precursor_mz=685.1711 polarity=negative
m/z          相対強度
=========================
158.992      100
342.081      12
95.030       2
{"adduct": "[2M-H]-", "neutral_mass": "343.0890", "formula": "C15H18FNO5S", "smiles": "CC(CC(=O)N1CCC(C(=O)O)C1)S(=O)(=O)c1ccc(F)cc1", "instrument": "Bruker timsTOF Pro 2", "collision_energy": "40 eV", "ccs": "239.8"}
